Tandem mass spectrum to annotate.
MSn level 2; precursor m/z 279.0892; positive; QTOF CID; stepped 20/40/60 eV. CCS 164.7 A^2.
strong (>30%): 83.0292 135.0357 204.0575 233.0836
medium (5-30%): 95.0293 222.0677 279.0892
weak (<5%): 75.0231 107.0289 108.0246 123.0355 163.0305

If [M+H]+ is correct, the neutral compound is 279.0892 - 1.0073 = 278.0819 Da.
Accurate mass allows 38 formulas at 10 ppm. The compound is C12H11FN4O3 (+1.5 ppm, 9 rings plus double bonds).
Consistent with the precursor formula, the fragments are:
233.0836 C11H10FN4O+, loss of formic acid (or H2O + CO) (CH2O2)
204.0575 C10H7FN3O+, loss of glycine (C2H5NO2)
95.0293 C6H4F+, loss of C6H8N4O3
Observed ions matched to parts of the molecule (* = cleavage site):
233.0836 *CNC(=O)c1nc(C)n(-c2ccc(F)cc2)n1
204.0575 *C(=O)c1nc(C)n(-c2ccc(F)cc2)n1
95.0293 *c1ccc(F)cc1
Assigned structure Cc1nc(C(=O)NCC(=O)O)nn1-c1ccc(F)cc1; molecular formula C12H11FN4O3.
